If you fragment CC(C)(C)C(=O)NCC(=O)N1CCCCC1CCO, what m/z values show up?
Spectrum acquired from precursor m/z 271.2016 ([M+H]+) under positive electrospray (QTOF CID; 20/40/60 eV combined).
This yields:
ABUNDANT, above 30% of base peak: m/z 112.112 / 130.123 / 271.202
LESS ABUNDANT, 5-30%: m/z 84.081 / 253.191
LOW ABUNDANCE, below 5%: m/z 70.065 / 95.085 / 142.087
